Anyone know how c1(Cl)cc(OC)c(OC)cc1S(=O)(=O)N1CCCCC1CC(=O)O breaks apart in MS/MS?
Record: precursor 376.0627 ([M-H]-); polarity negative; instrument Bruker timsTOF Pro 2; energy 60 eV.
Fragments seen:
# mz,rel. int.
77.965,0.032
107.013,0.048
122.037,0.060
123.007,0.038
141.982,0.186
149.012,0.076
155.996,1.000
156.969,0.300
157.004,0.031
168.993,0.113
171.009,0.057
171.992,0.273
196.979,0.243
212.003,0.047
219.960,0.212
247.980,0.089
CCS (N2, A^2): 177.3
